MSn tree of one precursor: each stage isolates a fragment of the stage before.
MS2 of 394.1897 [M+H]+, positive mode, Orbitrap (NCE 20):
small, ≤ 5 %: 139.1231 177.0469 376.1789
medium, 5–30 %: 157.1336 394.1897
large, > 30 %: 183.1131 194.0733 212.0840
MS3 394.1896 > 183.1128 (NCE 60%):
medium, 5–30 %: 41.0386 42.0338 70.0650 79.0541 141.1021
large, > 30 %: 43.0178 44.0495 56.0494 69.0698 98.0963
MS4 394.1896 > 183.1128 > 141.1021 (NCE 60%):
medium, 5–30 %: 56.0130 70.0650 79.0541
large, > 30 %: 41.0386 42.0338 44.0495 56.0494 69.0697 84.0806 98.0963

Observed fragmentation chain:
C20H29ClN3O3+ -(C11H14ClNO)-> C9H15N2O2+ -(C2H2O)-> C7H13N2O+
FORMULA	C20H28ClN3O3
SMILES	CC(=O)N1CCC(CNC(=O)N2CCC(O)(Cc3cccc(Cl)c3)C2)CC1
